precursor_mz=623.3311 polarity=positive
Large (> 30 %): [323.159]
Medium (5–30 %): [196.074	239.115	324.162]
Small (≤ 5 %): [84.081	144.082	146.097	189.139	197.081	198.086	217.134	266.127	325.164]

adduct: [2M+Na]+
formula: C15H20N6O
precursor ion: C30H40N12NaO2+
groups: lactam, tertiary amine, benzene ring
smiles: CN(Cc1nnnn1C)C1CCCN(c2ccccc2)C1=O
name: 3-{methyl[(1-methyl-1H-1,2,3,4-tetrazol-5-yl)methyl]amino}-1-phenylpiperidin-2-one
instrument: Bruker timsTOF Pro 2
collision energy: stepped 20/40/60 eV
ccs: 239.6
